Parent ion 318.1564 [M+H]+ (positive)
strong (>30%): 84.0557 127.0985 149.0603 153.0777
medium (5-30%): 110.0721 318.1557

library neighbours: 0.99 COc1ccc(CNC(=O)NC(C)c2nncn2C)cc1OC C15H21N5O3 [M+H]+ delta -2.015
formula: C15H19N5O3
precursor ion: C15H20N5O3+
smiles: O=C(NCc1ccc2c(c1)OCCO2)NC(C)c1nncn1C
instrument: Bruker timsTOF Pro 2
collision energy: 20 eV
ccs: 172.4
